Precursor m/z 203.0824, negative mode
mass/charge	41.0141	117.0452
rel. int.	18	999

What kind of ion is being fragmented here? [M-H]-. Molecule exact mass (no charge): 204.0899. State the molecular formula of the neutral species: C11H12N2O2. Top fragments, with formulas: 117.0452 C7H5N2-. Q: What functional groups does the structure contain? carboxylic acid; benzene ring; imidazole. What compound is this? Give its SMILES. O=C(O)C(C)Cn1cnc2ccccc21. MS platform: Orbitrap ID-X. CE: NCE 60.
